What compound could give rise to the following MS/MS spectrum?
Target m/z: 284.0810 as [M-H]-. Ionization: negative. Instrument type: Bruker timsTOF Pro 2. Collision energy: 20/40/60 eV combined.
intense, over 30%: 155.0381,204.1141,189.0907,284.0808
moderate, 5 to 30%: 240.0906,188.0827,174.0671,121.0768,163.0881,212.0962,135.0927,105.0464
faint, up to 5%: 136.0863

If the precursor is [M-H]-, then M = 284.0810 + 1.0073 = 285.0883 Da.
Considering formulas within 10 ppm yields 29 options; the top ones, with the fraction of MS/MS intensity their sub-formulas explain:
C12H16ClN3O3 +0.9 ppm, 97%
C11H16N3O4P +1.5 ppm, 99%
C10H12FN5O4 +3.3 ppm, 71%
C10H15N5O3S -4.5 ppm, 64%
Same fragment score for C12H16ClN3O3 and C11H16N3O4P; reported formula C12H16ClN3O3 (error +0.9 ppm, RDBE 6).
Diagnostic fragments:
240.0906 C11H15ClN3O-, loss of carbon dioxide (CO2)
212.0962 C10H15ClN3-, loss of C2O3
204.1141 C11H14N3O-, loss of CHClO2
188.0827 C10H10N3O-, loss of C2H5ClO2
174.0671 C9H8N3O-, loss of C3H7ClO2
155.0381 C7H8ClN2-, loss of C5H7NO3
121.0768 C7H9N2-, loss of C5H6ClNO3
105.0464 C6H5N2-, loss of C6H10ClNO3
Proposed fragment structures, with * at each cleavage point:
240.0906 *C(C)(C)NC(=O)c1nc(C(C)C)ncc1Cl
204.1141 *c1cnc(C(C)C)nc1C(=O)NC(*)(C)C
155.0381 *c1nc(C(C)C)ncc1Cl
121.0768 *c1cnc(C(C)C)nc1*
Compound: CC(C)c1ncc(Cl)c(C(=O)NC(C)(C)C(=O)O)n1; Formula: C12H16ClN3O3
